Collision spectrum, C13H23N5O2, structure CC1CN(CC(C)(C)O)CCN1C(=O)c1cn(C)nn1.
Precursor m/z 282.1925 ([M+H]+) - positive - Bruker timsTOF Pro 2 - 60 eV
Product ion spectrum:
80.0501;20
81.0458;5
81.0576;8
82.0293;100
82.0658;14
83.0608;9
84.0449;29
84.0819;6
94.0657;19
95.0602;8
96.0815;7
97.0765;23
98.0841;6
98.0971;8
108.0812;13
109.0767;7
112.1125;6
121.0767;8
123.0924;10
138.1154;6
